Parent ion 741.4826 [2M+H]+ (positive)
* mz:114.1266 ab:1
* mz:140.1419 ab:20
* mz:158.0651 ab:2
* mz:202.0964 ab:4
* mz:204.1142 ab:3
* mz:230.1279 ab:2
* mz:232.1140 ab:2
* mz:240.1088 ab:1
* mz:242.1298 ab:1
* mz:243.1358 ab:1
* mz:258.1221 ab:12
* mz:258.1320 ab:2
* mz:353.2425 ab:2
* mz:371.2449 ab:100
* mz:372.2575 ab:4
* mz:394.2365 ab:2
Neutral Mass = 370.2369
Formula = C21H30N4O2
Precursor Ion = C42H61N8O4+
Fragments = 371.2449 C21H31N4O2+; 258.1221 C14H16N3O2+; 140.1419 C9H18N+
Smiles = Cc1c(NC(=O)C(C)N2CC(C)CC(C)C2)c(=O)n(-c2ccccc2)n1C
Name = N-(1,5-dimethyl-3-oxo-2-phenyl-2,3-dihydro-1H-pyrazol-4-yl)-2-(3,5-dimethylpiperidin-1-yl)propanamide
Instrument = Bruker timsTOF Pro 2
Collision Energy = 20/40/60 eV combined
Ccs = 273.6
